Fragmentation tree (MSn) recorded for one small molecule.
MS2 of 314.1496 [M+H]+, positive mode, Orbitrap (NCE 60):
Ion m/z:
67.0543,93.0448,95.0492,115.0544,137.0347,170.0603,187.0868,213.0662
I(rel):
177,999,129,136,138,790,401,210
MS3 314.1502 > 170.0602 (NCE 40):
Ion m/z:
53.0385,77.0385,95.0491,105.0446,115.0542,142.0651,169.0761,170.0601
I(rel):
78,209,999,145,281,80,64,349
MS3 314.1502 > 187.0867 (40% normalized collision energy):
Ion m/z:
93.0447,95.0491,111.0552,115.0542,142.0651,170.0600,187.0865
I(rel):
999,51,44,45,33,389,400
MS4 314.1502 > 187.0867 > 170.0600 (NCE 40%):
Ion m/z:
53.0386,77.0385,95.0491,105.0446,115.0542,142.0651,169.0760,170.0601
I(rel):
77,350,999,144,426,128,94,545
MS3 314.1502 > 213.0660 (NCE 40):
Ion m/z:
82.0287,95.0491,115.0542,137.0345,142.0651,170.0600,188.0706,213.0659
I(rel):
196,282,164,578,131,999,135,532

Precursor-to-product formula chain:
C17H20N3O3+ -(C6H12N2O2)-> C11H8NO+
C17H20N3O3+ -(C6H9NO2)-> C11H11N2O+ -(H3N)-> C11H8NO+
C17H20N3O3+ -(C5H11NO)-> C12H9N2O2+
{"formula": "C17H19N3O3", "smiles": "O=C(NCC1CC(O)C1)Nc1cccc(Oc2ccccc2)n1", "name": "1-(6-phenoxypyridin-2-yl)-3-{[(1r,3r)-3-hydroxycyclobutyl]methyl}urea"}
